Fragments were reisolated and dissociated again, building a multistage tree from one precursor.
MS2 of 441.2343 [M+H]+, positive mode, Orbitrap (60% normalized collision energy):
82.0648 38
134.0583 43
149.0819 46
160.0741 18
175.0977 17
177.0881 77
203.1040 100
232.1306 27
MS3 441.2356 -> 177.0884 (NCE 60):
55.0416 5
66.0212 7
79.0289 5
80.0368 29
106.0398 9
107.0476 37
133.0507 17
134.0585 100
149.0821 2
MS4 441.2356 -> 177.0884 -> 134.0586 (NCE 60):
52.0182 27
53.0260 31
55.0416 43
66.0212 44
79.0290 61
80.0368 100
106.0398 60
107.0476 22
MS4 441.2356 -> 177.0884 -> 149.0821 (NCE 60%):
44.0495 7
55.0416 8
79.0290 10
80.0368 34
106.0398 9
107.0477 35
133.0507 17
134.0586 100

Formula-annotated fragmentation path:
C21H29N8O3+ -(C14H20N2O3)-> C7H9N6+ -(CH3N2)-> C6H6N4+
C21H29N8O3+ -(C14H20N2O3)-> C7H9N6+ -(N2)-> C7H9N4+
Based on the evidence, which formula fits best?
C21H28N8O3
Tentative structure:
O=C(CN1CCN(c2ncnc3c2nnn3C)CC1)NCCc1ccc(OC)c(OC)c1
